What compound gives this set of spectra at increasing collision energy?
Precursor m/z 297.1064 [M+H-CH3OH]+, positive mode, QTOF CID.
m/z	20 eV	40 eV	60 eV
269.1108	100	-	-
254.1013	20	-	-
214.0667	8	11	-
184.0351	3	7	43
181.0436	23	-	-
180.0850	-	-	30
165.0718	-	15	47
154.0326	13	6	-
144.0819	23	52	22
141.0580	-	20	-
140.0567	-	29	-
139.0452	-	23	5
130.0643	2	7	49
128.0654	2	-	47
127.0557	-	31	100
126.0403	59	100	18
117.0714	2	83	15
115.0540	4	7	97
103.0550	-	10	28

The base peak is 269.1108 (C16H17N2S+) when the collision energy is low and 127.0557 (C10H7+) when it is high.
1. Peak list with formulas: 269.1108 C16H17N2S+, 181.0436 C8H9N2OS+, 154.0326 C7H8NOS+, 144.0819 C10H10N+, 141.0580 C10H7N+, 139.0452 C7H9NS+, 130.0643 C9H8N+, 127.0557 C10H7+
2. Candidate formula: C18H20N2O2S
3. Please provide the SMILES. COC(C)c1nc(C)c(C(=O)NC2C3Cc4ccccc4C32)s1
